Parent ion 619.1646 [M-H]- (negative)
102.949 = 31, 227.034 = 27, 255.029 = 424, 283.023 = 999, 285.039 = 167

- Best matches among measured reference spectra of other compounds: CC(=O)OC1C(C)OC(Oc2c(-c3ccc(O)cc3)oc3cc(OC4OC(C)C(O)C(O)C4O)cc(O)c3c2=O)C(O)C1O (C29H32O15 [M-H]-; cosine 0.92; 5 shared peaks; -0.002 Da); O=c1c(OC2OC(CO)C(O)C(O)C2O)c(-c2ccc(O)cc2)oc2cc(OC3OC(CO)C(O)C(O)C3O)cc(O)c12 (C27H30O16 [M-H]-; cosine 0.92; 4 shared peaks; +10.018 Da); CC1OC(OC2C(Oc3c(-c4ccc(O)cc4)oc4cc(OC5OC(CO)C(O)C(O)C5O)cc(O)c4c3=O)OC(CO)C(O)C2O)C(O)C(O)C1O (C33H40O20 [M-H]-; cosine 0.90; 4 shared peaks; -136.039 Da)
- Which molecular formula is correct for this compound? C29H32O15
- Which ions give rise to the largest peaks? 285.039 C15H9O6-, 283.023 C15H7O6-, 255.029 C14H7O5-
- So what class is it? Phenylpropanoids and polyketides > Flavonoids > Flavonoid glycosides
- Metabolite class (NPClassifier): Shikimates and Phenylpropanoids > Flavonoids
- Tentative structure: CC(=O)OC1C(O)C(C)OC(Oc2c(-c3ccc(O)cc3)oc3cc(OC4OC(C)C(O)C(O)C4O)cc(O)c3c2=O)C1O
- Known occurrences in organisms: Psacalium megaphyllum
- Instrument: Orbitrap ID-X
- CE: NCE 60
